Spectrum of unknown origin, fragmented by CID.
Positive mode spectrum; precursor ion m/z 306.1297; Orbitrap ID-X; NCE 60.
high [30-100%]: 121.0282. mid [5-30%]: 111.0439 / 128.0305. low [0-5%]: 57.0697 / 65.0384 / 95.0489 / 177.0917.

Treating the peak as [M+H]+ leaves a neutral of 306.1297 - 1.0073 = 305.1224 Da.
21 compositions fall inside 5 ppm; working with C17H17F2NO2 (-1.0 ppm; RDBE 9).
Working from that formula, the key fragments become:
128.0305 C6H4F2N+, loss of C11H14O2
121.0282 C7H5O2+, loss of C10H13F2N
95.0489 C6H7O+, loss of C11H11F2NO
65.0384 C5H5+, loss of C12H13F2NO2
What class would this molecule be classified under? Benzenoids > Benzene and substituted derivatives > Anilides
Solution: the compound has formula C17H17F2NO2 and SMILES O=C(Nc1ccc(F)cc1F)c1ccc(OCCCC)cc1.
